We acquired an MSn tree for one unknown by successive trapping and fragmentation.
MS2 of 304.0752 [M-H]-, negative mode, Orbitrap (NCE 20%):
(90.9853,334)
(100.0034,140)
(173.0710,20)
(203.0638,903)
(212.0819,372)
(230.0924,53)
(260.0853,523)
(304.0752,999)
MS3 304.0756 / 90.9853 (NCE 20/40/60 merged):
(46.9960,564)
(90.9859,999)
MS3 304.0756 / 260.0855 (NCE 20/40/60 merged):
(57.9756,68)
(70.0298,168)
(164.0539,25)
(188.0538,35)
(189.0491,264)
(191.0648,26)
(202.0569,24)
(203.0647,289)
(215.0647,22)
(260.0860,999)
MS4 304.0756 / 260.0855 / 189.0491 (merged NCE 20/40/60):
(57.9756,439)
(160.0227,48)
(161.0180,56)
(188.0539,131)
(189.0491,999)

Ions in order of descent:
C14H14N3O3S-, minus CO2 gives C13H14N3OS-, minus C3H5NO gives C10H9N2S-
Empirical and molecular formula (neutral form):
C14H15N3O3S
Output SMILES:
Nc1c(C(=O)NCC(=O)O)sc2nc3c(cc12)CCCC3
